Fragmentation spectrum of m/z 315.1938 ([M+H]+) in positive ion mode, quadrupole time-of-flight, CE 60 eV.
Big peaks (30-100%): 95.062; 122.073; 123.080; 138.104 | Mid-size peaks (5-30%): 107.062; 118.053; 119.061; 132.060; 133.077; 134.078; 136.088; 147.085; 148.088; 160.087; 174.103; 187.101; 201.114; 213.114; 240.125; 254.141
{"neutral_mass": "314.1855", "fragments": "240.125 C13H14N5+, 138.104 C7H12N3+, 122.073 C6H8N3+, 119.061 C7H7N2+, 95.062 C5H7N2+", "formula": "C16H22N6O", "smiles": "CC(C)c1cc(NC2CCC(=O)NC2c2cnn(C)c2)ncn1"}
